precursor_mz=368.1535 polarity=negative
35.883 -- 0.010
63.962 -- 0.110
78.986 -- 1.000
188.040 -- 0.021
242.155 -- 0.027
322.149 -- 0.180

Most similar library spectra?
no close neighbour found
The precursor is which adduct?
[M+HCOO]-
Neutral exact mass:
323.1555
Which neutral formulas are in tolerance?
C17H25NO3S (-0.7 ppm), C12H26ClN5OS (+2.0 ppm), C14H24ClF2N3O (-7.1 ppm); 29 CHNOPSFCl formulas within 10 ppm
Elemental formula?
C17H25NO3S
Molecular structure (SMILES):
CC(C)(C)c1ccc(C(=O)NCC2(CS(C)(=O)=O)CC2)cc1
MS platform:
Bruker timsTOF Pro 2
Energy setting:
40 eV
Collision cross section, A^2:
196.2
